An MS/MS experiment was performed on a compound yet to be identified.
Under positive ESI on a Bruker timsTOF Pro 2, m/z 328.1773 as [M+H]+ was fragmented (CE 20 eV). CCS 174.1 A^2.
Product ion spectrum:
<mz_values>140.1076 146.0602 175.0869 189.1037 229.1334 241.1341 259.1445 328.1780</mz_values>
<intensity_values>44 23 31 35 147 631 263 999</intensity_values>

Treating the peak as [M+H]+ leaves a neutral of 328.1773 - 1.0073 = 327.1700 Da.
30 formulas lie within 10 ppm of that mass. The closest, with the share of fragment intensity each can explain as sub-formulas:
C9H23ClFN9O +0.6 ppm, 98%
C17H21N5O2 +1.5 ppm, 100%
C9H25N7O4S +3.5 ppm, 95%
C12H22ClN9 +4.1 ppm, 100%
C12H22ClN9 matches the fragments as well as C17H21N5O2; still, the formula is C17H21N5O2 (+1.5 ppm, RDBE 10).
Peak-by-peak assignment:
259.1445 C15H19N2O2+, loss of C2H3N3
241.1341 C15H17N2O+, loss of C2H5N3O
229.1334 C14H17N2O+, loss of C3H5N3O
189.1037 C11H13N2O+, loss of C6H9N3O
175.0869 C10H11N2O+, loss of C7H11N3O
140.1076 C8H14NO+, loss of C9H8N4O
The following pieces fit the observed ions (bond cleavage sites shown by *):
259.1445 *CC1(O)CCCN(CCOc2ccccc2C#N)C1
241.1341 *CC1(*)CCCN(CCOc2ccccc2C#N)C1
229.1334 *C1(*)CCCN(CCOc2ccccc2C#N)C1
140.1076 *CCN1CCCC(O)(C*)C1
ID: N#Cc1ccccc1OCCN1CCCC(O)(Cn2ccnn2)C1  FORMULA: C17H21N5O2
